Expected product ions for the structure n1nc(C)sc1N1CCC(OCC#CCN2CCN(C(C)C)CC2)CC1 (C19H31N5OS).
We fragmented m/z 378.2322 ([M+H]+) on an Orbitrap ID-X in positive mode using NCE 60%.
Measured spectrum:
56.0493 (16, C3H6N+), 70.0649 (25, C4H8N+), 72.0805 (19, C4H10N+), 83.0601 (11, C4H7N2+), 84.0805 (8, C5H10N+), 86.0962 (16, C5H12N+), 94.0649 (8, C6H8N+), 98.0962 (21, C6H12N+), 99.0009 (10, C3H3N2S+), 99.0914 (18, C5H11N2+), 108.0806 (7, C7H10N+), 111.0914 (6, C6H11N2+), 113.1071 (19, C6H13N2+), 126.1149 (9, C7H14N2+), 127.1227 (7, C7H15N2+), 128.0275 (100, C4H6N3S+), 141.1384 (25, C8H17N2+), 154.0431 (19, C6H8N3S+), 182.0746 (38, C8H12N3S+), 200.0849 (8, C8H14N3OS+)
